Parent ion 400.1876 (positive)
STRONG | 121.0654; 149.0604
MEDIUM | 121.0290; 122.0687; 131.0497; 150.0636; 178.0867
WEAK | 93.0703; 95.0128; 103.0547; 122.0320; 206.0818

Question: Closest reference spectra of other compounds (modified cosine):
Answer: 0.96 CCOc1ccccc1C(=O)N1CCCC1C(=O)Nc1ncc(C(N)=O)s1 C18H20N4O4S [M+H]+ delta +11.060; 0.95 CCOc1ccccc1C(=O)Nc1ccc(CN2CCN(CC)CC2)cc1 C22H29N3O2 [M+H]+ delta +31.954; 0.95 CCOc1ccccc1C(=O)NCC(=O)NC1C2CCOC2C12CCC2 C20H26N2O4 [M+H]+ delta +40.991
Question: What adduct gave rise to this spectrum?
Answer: [M+H]+
Question: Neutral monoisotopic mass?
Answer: 399.1794
Question: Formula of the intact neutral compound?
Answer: C21H25N3O5
Question: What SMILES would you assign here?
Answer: CCOc1ccccc1C(=O)NCC(=O)NC1CCN(C(=O)c2ccco2)CC1
Question: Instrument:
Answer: Bruker timsTOF Pro 2
Question: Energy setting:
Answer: 40 eV
Question: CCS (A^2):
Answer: 192.6
